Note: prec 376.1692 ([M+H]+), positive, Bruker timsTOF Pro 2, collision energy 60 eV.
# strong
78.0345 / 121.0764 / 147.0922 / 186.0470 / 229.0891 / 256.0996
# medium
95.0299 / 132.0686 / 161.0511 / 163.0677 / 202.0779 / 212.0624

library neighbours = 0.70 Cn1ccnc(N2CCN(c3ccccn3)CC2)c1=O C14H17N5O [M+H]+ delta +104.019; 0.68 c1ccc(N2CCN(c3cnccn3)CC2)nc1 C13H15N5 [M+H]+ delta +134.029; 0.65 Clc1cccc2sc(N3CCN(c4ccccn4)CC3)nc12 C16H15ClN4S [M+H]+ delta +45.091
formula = C20H18FN7
rdbe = 15
smiles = Fc1ccc(-n2ncc3c(N4CCN(c5ccccn5)CC4)ncnc32)cc1
